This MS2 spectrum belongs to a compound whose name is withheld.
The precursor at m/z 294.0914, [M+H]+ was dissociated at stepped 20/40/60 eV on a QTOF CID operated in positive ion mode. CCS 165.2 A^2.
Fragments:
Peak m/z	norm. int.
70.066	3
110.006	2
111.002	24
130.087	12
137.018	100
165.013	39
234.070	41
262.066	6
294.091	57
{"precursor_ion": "C13H16N3O3S+", "fragments": "234.070 C11H12N3OS+; 165.013 C7H5N2OS+; 137.018 C6H5N2S+", "formula": "C13H15N3O3S", "rdbe": "8", "smiles": "C1(C(=O)OC)CCCN1C(=O)Cc1cn2ccsc2n1"}
